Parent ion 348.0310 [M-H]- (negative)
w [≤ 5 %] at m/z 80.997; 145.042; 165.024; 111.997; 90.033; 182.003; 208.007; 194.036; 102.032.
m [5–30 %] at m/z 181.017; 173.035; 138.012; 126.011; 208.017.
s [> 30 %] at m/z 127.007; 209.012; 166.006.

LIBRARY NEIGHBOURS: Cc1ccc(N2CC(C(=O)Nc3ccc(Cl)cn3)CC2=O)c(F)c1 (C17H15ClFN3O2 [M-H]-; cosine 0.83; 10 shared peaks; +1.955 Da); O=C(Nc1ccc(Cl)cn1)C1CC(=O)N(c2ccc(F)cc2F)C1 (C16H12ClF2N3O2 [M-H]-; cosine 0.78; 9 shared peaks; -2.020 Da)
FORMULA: C16H13Cl2N3O2
FRAGMENTS: 209.012 C9H6ClN2O2-, 181.017 C8H6ClN2O-, 173.035 C9H5N2O2-, 166.006 C8H5ClNO-, 127.007 C5H4ClN2-
RDBE: 11
GROUPS: amide; lactam; benzene ring; pyridine; aryl chloride
NAME: 1-(2-chlorophenyl)-N-(5-chloropyridin-2-yl)-5-oxopyrrolidine-3-carboxamide
SMILES: O=C(Nc1ccc(Cl)cn1)C1CC(=O)N(c2ccccc2Cl)C1
INSTRUMENT: Bruker timsTOF Pro 2
COLLISION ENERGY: 40 eV
CCS: 181.0
